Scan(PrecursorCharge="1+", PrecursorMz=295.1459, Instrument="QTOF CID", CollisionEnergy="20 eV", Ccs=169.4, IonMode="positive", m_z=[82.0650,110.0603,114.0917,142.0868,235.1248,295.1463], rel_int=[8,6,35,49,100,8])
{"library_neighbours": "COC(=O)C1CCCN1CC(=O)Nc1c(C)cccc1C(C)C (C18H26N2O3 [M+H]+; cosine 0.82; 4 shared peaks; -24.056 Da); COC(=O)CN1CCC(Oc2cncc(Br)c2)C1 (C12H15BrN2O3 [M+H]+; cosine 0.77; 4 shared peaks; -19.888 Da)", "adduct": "[M+H]+", "candidate_formulas": "C16H23O3P (+0.5 ppm), C15H19FN2O3 (+2.2 ppm), C13H24FO4P (-3.4 ppm); 25 CHNOPSFCl formulas within 10 ppm", "formula": "C15H19FN2O3", "precursor_ion": "C15H20FN2O3+", "groups": "ester; amide; methoxy; secondary amine; benzene ring; aryl fluoride", "smiles": "COC(=O)C1(NCC(=O)Nc2ccc(C)c(F)c2)CCC1", "name": "methyl 1-({[(3-fluoro-4-methylphenyl)carbamoyl]methyl}amino)cyclobutane-1-carboxylate"}
